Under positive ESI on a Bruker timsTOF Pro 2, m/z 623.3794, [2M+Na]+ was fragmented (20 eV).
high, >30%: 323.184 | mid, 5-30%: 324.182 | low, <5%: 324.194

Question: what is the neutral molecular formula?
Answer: C17H24N4O
Question: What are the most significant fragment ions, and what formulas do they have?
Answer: 323.184 C17H24N4NaO+
Question: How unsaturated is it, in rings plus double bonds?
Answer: 8
